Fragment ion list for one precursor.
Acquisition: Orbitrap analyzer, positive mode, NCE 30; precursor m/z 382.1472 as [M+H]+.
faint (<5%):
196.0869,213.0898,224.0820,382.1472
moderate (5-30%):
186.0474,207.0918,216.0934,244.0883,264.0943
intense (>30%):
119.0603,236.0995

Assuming [M+H]+, what neutral mass results? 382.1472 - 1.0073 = 381.1399 Da.
formula_candidates=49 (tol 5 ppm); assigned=C20H17F2N5O; error=-0.5 ppm; rdbe=14
Explained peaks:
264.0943 C13H12F2N3O+, loss of C7H6N2
244.0883 C13H11FN3O+, loss of C7H7FN2
236.0995 C12H12F2N3+, loss of C8H6N2O
224.0820 C13H10N3O+, loss of C7H8F2N2
216.0934 C12H11FN3+, loss of C8H7FN2O
207.0918 C14H11N2+, loss of C6H7F2N3O
186.0474 C7H6F2N3O+, loss of C13H12N2
119.0603 C7H7N2+, loss of C13H11F2N3O
Candidate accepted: Cn1ncc(NC(=O)C(c2ccccc2)n2cnc3ccccc32)c1C(F)F, C20H17F2N5O.
